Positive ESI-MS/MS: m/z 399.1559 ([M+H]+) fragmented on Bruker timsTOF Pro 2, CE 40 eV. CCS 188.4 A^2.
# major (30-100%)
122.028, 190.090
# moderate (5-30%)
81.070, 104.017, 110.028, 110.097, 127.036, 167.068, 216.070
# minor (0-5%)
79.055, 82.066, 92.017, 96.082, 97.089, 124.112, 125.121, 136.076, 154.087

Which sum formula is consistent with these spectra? C19H24F2N2O3S. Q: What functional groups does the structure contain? urea, benzene ring, aryl fluoride. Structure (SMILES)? O=C(NCC1CC1c1c(F)cccc1F)N1CCC2(CCC2)S(=O)(=O)CC1.
